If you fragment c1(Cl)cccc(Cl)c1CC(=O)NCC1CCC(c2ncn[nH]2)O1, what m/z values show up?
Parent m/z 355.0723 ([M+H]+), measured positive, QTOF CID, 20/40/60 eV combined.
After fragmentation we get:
98.035 [0.08] C3H4N3O+, 108.056 [0.13] C5H6N3+, 122.072 [0.05] C6H8N3+, 124.088 [0.04] C6H10N3+, 134.072 [0.40] C7H8N3+, 151.099 [0.08], 152.083 [0.36], 158.977 [0.53] C7H5Cl2+, 169.109 [0.25] C7H13N4O+, 337.063 [0.11] C15H15Cl2N4O+, 355.073 [1.00] C15H17Cl2N4O2+
CCS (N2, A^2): 178.0
